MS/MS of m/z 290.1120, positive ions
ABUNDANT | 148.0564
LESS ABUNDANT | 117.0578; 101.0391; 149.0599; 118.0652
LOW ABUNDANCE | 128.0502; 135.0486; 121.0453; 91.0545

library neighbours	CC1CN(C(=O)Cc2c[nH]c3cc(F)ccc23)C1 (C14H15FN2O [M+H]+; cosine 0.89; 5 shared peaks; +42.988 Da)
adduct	[M+H]+
neutral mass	289.1038
candidate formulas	C15H16FN3S (-0.6 ppm), C12H14F3N3O2 (+3.2 ppm), C10H11N9O2 (+4.0 ppm), C11H16FN3O5 (-9.3 ppm), C7H17F2N5O3S (+9.4 ppm); 29 CHNOPSFCl formulas within 10 ppm
formula	C12H14F3N3O2
smiles	CNC(=O)NC(=O)CNc1ccccc1CC(F)(F)F
instrument	Bruker timsTOF Pro 2
collision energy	60 eV
ccs	161.8
